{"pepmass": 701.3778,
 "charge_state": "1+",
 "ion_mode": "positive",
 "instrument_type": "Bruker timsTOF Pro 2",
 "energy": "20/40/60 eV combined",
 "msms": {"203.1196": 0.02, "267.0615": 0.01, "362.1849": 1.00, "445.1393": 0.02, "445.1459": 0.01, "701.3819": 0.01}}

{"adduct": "[2M+Na]+", "formula": "C20H25N3O2", "smiles": "CC(C)Cc1ccc(CCC(=O)N2CCc3nc[nH]c(=O)c3C2)cc1"}
